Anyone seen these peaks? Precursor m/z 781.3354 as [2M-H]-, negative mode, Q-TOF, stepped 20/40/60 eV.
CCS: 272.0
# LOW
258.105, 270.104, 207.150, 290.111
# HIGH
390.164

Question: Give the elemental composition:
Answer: C20H23F2N3O3
Question: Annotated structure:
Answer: CC(C)(C)n1cc(C(=O)N2CCC(C(=O)O)CC2)c(-c2ccc(F)cc2F)n1
